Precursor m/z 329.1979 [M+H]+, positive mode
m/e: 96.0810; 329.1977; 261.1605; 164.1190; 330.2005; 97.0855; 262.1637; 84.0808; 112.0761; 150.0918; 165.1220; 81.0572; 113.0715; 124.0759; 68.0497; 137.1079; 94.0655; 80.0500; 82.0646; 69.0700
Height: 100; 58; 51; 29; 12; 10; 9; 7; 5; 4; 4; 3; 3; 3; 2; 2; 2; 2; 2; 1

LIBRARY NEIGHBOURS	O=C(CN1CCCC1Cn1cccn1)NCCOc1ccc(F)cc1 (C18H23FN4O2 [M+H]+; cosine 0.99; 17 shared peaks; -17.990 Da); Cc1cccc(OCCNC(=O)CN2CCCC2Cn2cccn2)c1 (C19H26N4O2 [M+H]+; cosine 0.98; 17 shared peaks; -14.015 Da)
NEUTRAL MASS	328.1899
CANDIDATE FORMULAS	C18H24N4O2 (+2.1 ppm), C14H29FO7 (+2.7 ppm), C15H30F2O3S (+6.9 ppm); 29 CHNOPSFCl formulas within 10 ppm
FORMULA	C18H24N4O2
FRAGMENTS	261.1605 C15H21N2O2+, 164.1190 C9H14N3+, 112.0761 C6H10NO+, 96.0810 C6H10N+, 84.0808 C5H10N+
GROUPS	amide, tertiary amine, benzene ring, pyrrolidine, pyrazole
SMILES	c1ccnn1CC1CCCN1CC(=O)NCCOc1ccccc1
INSTRUMENT	Bruker timsTOF Pro 2
COLLISION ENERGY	stepped 20/40/60 eV
CCS	178.8
